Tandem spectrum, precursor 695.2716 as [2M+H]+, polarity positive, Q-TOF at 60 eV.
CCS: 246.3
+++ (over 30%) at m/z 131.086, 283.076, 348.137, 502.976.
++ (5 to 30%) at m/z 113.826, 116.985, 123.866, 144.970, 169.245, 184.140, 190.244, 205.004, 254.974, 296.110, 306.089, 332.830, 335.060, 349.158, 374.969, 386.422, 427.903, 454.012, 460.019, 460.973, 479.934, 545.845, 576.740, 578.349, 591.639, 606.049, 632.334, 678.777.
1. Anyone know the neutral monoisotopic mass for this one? 347.1304
2. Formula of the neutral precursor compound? C17H21N3O3S
3. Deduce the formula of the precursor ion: C34H43N6O6S2+
4. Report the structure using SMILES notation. C=CC(C)(C)c1nnc(-c2cccc(S(=O)(=O)N3CCCC3)c2)o1
